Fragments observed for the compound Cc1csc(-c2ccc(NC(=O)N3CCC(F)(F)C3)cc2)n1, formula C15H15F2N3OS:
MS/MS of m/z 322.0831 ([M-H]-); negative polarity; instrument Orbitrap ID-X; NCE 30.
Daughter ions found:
[302.0767, 1000]
[189.0488, 977]
[66.0345, 388]
[215.0281, 294]
[70.9957, 82]
[41.9981, 77]
[322.0830, 63]
[84.0251, 25]
